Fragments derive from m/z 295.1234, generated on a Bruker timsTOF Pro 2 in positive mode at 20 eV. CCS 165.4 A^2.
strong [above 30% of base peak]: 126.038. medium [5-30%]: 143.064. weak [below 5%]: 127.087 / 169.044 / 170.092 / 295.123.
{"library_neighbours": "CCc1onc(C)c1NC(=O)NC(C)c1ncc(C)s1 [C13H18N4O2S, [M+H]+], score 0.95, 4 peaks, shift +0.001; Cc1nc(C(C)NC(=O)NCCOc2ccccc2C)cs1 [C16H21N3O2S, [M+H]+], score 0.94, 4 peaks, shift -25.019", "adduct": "[M+H]+", "neutral_mass": "294.1150", "formula": "C13H18N4O2S", "fragments": "169.044 C7H9N2OS+; 143.064 C6H11N2S+; 126.038 C6H8NS+", "smiles": "CCc1onc(C)c1NC(=O)NC(C)(C)c1nccs1", "name": "3-(5-ethyl-3-methyl-1,2-oxazol-4-yl)-1-[2-(1,3-thiazol-2-yl)propan-2-yl]urea"}
